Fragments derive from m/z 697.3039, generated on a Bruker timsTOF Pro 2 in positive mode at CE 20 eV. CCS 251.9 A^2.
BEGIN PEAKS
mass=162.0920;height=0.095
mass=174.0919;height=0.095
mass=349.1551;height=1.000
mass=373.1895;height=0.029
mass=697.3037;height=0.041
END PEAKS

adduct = [2M+H]+
neutral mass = 348.1474
formula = C21H20N2O3
smiles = O=C(NCc1ccc(N2CCCC2=O)cc1)C1=Cc2ccccc2OC1
name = N-{[4-(2-oxopyrrolidin-1-yl)phenyl]methyl}-2H-chromene-3-carboxamide
